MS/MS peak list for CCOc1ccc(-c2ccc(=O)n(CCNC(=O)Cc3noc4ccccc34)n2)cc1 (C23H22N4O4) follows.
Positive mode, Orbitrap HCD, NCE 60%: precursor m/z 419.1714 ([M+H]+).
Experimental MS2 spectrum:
Big peaks (>30%)	243.1127 [C14H15N2O2+], 132.0440 [C8H6NO+], 159.0549 [C9H7N2O+], 215.0814 [C12H11N2O2+]
Mid-size peaks (5-30%)	160.0389 [C9H6NO2+], 203.0813 [C11H11N2O2+], 187.0864 [C11H11N2O+], 217.0971 [C12H13N2O2+], 198.0547 [C12H8NO2+], 189.0657 [C10H9N2O2+], 214.0736 [C12H10N2O2+], 133.0280
Small peaks (<5%)	104.0491 [C7H6N+], 45.0333 [C2H5O+], 170.0598 [C11H8NO+], 85.0519
